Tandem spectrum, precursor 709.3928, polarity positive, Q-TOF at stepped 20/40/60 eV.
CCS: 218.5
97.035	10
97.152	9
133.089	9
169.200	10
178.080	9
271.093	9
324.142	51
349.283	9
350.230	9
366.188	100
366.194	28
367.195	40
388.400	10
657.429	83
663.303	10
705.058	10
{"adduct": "[2M+Na]+", "formula": "C18H25N5O2", "smiles": "CCn1cnnc1C1CCN(C(=O)c2ccc(OC(C)C)nc2)CC1"}
